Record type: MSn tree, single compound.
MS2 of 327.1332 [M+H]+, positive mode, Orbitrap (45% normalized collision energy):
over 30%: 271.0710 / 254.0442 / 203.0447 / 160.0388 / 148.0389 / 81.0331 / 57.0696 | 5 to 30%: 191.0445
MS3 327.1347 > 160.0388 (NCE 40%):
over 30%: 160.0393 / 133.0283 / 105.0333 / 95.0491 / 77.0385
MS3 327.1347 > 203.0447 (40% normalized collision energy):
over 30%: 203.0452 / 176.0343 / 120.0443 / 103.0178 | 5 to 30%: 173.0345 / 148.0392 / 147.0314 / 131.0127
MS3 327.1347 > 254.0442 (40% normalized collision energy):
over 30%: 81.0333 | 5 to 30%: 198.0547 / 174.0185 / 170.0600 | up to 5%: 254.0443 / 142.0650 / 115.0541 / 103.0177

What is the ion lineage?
C18H19N2O4+ -(C9H13NO2)-> C9H6NO2+
C18H19N2O4+ -(C8H12O)-> C10H7N2O3+
C18H19N2O4+ -(C4H11N)-> C14H8NO4+
Question: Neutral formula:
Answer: C18H18N2O4
Question: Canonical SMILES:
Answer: CC(C)CNC(=O)c1ccc2c(c1)C(=O)N(Cc1ccco1)C2=O
Question: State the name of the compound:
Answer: 2-(2-furylmethyl)-N-isobutyl-1,3-dioxo-5-isoindolinecarboxamide
